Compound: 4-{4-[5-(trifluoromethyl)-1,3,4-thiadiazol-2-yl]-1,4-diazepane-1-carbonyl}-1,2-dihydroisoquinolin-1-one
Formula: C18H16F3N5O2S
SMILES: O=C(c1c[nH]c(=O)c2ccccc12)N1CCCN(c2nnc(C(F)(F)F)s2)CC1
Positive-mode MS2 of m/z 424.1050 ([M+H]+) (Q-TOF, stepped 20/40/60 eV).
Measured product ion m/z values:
89.039:5 144.045:12 172.040:100 210.032:4 253.074:15 424.106:7
